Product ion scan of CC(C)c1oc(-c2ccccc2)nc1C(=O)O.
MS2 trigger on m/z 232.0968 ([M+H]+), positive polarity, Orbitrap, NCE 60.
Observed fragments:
41.0384 173
43.0540 271
89.0382 95
95.0487 32
104.0490 29
105.0331 85
116.0490 999
143.0726 34
144.0440 70
158.0960 21
